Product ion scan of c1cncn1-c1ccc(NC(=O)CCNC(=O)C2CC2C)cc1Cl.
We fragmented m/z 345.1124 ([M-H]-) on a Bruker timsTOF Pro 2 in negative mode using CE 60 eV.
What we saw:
m/z 192.0332 intensiteit 100 = C9H7ClN3-
m/z 156.0573 intensiteit 65 = C9H6N3-
m/z 155.0533 intensiteit 4
m/z 155.0478 intensiteit 6
m/z 129.0464 intensiteit 38
m/z 128.0387 intensiteit 2
m/z 115.0299 intensiteit 52
m/z 98.0611 intensiteit 3 = C5H8NO-
Collision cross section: 189.5
